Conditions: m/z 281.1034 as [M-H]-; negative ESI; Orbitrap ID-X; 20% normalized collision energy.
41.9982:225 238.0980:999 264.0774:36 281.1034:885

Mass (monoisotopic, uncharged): 282.1117. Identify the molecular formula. C15H14N4O2. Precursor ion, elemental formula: C15H13N4O2-. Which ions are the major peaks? 264.0774 C15H10N3O2-, 238.0980 C14H12N3O-, 41.9982 CNO-. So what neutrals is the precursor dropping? H3N (ammonia) to 264.0774; CHNO (isocyanic acid) to 238.0980. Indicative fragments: 41.9982 = cyanate. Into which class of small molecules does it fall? Indolines. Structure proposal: CC(=C1C(=O)Nc2ccc(NC(N)=O)cc21)c1ccc[nH]1.
